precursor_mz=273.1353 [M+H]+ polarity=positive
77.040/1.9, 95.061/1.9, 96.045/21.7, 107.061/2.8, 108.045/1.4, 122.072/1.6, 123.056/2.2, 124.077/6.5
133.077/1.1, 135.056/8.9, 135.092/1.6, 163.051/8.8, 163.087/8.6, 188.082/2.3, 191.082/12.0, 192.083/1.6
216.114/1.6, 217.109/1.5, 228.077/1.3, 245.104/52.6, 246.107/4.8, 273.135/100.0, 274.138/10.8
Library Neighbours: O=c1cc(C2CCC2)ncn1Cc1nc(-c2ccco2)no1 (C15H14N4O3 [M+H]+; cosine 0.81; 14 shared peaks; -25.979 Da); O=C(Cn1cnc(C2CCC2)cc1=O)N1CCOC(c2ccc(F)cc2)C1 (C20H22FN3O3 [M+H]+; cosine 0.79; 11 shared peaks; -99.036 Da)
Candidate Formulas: C11H17FN4O3 (-1.6 ppm), C14H16N4O2 (+2.6 ppm), C8H18F2N4O4 (-5.8 ppm); 20 CHNOPSFCl formulas within 10 ppm
Formula: C14H16N4O2
Fragments: 245.104 C12H13N4O2+, 163.087 C9H11N2O+, 135.056 C7H7N2O+
Neutral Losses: C2H4 (ethylene) to 245.104
Smiles: n1cn(Cc2nc(C3CC3)no2)c(=O)cc1C1CCC1
Instrument: Bruker timsTOF Pro 2
Collision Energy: stepped 20/40/60 eV
Ccs: 170.0
